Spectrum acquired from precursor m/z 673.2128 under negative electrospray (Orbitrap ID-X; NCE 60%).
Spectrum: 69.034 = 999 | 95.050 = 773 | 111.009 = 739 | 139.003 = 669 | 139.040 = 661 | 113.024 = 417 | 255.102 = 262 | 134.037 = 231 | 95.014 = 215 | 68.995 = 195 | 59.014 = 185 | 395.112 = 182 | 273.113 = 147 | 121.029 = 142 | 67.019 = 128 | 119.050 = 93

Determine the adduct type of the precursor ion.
[M+HCOO]-
Calculated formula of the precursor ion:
C33H37O15-
To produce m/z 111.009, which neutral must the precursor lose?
C28H34O12
Molecular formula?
C32H36O13
What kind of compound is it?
Phenylpropanoids and polyketides / Macrolides and analogues
Structure, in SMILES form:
CC=C1C(OC2OC(CO)C(O)C(O)C2O)OC=C2C(=O)OCCc3ccc(O)c(c3)Oc3ccc(cc3)CCOC(=O)CC21
Which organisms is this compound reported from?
Fraxinus uhdei
